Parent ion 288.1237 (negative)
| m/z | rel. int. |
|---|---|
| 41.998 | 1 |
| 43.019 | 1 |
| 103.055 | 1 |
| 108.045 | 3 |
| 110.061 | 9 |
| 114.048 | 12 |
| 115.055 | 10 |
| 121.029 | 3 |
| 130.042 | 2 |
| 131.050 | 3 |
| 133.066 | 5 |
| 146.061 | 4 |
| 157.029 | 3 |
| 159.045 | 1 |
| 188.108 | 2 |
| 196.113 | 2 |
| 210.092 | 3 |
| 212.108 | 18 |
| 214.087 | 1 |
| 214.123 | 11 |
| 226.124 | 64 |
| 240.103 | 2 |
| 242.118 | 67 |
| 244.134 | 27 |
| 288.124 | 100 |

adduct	[M-H]-
formula	C16H19NO4
smiles	O=C(O)C1CCCCN1C(=O)c1cccc2c1COCC2
instrument	Orbitrap ID-X, MSn scans merged into one pseudo-MS2
collision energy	stepped or merged NCE 20/30/40/60
